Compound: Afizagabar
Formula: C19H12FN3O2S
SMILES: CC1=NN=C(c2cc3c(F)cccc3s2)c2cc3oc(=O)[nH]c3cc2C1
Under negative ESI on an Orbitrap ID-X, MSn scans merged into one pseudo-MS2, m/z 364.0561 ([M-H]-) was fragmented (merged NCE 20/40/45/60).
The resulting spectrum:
Dominant (30-100%): m/z 364.0541 [C19H11FN3O2S-]
Intermediate (5-30%): m/z 349.0309 [C18H8FN3O2S-] 321.0363 322.0202 [C17H7FN2O2S-] 41.9982 [CNO-] 320.0285 [C17H7FN3OS-]
Minor (0-5%): m/z 323.0280 [C17H8FN2O2S-] 151.0022 [C8H4FS-] 293.0178 292.0338 [C16H7FN3S-] 265.0230 [C15H6FN2S-]
